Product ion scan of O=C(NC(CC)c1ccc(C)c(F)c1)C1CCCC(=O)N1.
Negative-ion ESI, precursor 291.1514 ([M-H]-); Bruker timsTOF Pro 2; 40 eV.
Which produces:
(89.040, 19%)[C7H5-] (94.029, 8%)[C5H4NO-] (96.045, 47%)[C5H6NO-] (98.061, 15%)[C5H8NO-] (109.046, 82%)[C7H6F-] (163.044, 14%)[C9H6FNO-] (262.113, 100%)[C14H15FN2O2-] (291.151, 23%)[C16H20FN2O2-]
